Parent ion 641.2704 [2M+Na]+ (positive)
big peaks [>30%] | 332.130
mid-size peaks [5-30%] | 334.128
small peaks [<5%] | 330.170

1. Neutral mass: 309.1399
2. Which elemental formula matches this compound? C16H23NO3S
3. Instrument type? Bruker timsTOF Pro 2
4. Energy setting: 20 eV
5. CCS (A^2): 253.0
